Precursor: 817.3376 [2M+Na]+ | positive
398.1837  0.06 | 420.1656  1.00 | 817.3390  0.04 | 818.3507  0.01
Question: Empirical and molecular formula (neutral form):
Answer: C20H23N5O4
Question: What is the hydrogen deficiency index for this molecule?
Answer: 12
Question: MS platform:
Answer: Bruker timsTOF Pro 2
Question: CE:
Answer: 20/40/60 eV combined
Question: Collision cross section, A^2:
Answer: 278.8
